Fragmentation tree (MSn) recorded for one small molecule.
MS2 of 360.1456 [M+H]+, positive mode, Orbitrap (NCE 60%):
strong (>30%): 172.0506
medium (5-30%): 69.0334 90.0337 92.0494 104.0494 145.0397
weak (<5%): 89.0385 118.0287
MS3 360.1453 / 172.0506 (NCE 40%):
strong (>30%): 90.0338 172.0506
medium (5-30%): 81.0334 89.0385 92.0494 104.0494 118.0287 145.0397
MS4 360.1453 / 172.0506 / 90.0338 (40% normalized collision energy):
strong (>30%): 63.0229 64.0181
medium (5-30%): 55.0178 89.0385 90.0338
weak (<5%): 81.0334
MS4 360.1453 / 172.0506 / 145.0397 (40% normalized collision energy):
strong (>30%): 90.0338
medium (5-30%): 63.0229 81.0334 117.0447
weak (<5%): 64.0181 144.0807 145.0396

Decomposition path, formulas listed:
C20H18N5O2+, minus C11H12N2O gives C9H6N3O+, minus C3H2N2O gives C6H4N+
C20H18N5O2+, minus C11H12N2O gives C9H6N3O+, minus CHN gives C8H5N2O+
- Formula: C20H17N5O2
- Top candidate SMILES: c1cccc(-c2nc(CCNC(=O)c3ccccc3-n3cncn3)co2)c1
